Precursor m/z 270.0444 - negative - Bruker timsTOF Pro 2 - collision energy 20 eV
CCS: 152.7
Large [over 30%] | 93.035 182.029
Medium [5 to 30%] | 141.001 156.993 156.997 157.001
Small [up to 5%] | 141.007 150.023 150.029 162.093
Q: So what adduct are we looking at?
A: [M-H]-
Q: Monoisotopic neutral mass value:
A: 271.0514
Q: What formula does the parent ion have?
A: C11H12NO5S-
Q: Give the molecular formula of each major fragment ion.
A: 182.029 C8H8NO2S-, 156.997 C6H5O3S-, 93.035 C6H5O-
Q: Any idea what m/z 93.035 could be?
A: C6H5O-
Q: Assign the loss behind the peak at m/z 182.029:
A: C3H4O3
Q: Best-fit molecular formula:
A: C11H13NO5S
Q: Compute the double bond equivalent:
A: 6
Q: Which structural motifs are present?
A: carboxylic acid, sulfonamide, benzene ring, morpholine
Q: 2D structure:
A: O=C(O)c1ccccc1S(=O)(=O)N1CCOCC1
